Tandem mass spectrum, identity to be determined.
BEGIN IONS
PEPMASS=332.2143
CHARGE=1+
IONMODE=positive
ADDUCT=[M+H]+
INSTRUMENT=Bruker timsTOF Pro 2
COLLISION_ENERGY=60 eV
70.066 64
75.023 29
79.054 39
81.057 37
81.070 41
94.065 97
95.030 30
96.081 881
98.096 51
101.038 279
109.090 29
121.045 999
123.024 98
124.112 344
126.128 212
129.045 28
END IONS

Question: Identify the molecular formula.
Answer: C19H26FN3O
Question: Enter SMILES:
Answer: CN(C)CCC1CCN(Cc2ncc(-c3cccc(F)c3)o2)CC1
